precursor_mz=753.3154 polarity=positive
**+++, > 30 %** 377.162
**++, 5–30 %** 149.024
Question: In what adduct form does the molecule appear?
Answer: [2M+H]+
Question: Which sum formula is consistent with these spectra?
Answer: C21H20N4O3
Question: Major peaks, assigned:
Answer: 377.162 C21H21N4O3+, 149.024 C8H5O3+
Question: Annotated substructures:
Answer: carboxylic acid, amide, benzene ring, piperidine
Question: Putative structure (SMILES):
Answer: O=C(O)c1ccc(C(=O)N2CCC(c3nc(-c4ccccc4)n[nH]3)CC2)cc1
Question: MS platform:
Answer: Bruker timsTOF Pro 2
Question: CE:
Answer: 20/40/60 eV combined
Question: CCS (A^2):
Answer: 270.9
